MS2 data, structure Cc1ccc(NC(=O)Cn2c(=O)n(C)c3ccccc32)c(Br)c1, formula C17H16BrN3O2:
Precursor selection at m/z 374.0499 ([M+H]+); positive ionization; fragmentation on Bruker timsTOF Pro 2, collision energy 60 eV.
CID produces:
mz,intensity,formula
65.0383,3,
91.0547,3,C7H7+
92.0498,37,
106.0650,3,C7H8N+
132.0683,3,C8H8N2+
133.0764,90,C8H9N2+
161.0715,100,C9H9N2O+
